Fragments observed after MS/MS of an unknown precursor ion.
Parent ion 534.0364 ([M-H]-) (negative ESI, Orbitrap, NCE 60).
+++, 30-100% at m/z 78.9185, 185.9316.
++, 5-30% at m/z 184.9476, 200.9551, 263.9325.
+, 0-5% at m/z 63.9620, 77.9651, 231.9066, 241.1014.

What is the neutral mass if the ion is [M-H]-? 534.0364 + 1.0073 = 535.0437 Da.
Allowing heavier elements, C27H22BrNO4S fits at -3.0 ppm (RDBE 17).
MS2 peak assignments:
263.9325 C7H7BrNO3S-, loss of C20H14O
241.1014 C19H13-, loss of C8H8BrNO4S
78.9185 Br-, loss of C27H21NO4S; bromide
77.9651 NO2S-, loss of C27H21BrO2
63.9620 O2S-, loss of C27H21BrNO2
Putative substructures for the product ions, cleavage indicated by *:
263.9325 *NS(=O)(=O)c1cc(Br)ccc1OC
241.1014 *C=Cc1ccccc1Cc1ccc2ccccc2c1
77.9651 *NS(*)(=O)=O
Correct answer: c1cc(Br)cc(S(=O)(=O)NC(=O)C=Cc2ccccc2Cc2ccc3ccccc3c2)c1OC with formula C27H22BrNO4S
Isomers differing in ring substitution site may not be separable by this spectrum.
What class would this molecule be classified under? Cinnamic acids and derivatives
